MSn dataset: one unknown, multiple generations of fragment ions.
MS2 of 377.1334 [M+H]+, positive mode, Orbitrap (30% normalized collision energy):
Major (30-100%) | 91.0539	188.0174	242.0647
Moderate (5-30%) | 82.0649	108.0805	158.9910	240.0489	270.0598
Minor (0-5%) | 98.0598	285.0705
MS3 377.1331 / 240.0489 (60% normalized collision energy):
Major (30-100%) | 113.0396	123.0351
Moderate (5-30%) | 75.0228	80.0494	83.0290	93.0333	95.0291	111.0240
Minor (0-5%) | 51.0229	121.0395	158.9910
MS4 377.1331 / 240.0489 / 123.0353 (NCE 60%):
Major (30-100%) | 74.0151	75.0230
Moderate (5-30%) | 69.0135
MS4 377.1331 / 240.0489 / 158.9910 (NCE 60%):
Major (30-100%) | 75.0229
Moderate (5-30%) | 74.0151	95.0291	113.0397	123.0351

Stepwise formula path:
C19H22FN2O3S+, minus C8H11NO gives C11H11FNO2S+, minus C8H2F gives C3H9NO2S+
C19H22FN2O3S+, minus C8H11NO gives C11H11FNO2S+, minus C5H7N gives C6H4FO2S+
1. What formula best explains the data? C19H21FN2O3S
2. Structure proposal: O=C(NCc1ccccc1)C1CCN(S(=O)(=O)c2ccccc2F)CC1
